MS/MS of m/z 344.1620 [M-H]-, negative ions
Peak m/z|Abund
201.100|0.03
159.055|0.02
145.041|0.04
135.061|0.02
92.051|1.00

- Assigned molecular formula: C18H23N3O4
- The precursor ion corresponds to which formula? C18H22N3O4-
- Assigned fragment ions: 145.041 C8H5N2O-, 92.051 C6H6N-
- Identify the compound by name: 6-methyl-5-[4-(pyrrolidine-1-carbonyl)piperidine-1-carbonyl]pyridine-3-carboxylic acid
- Output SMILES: Cc1ncc(C(=O)O)cc1C(=O)N1CCC(C(=O)N2CCCC2)CC1
- Instrument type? Bruker timsTOF Pro 2
- Collision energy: 60 eV
- CCS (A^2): 185.2
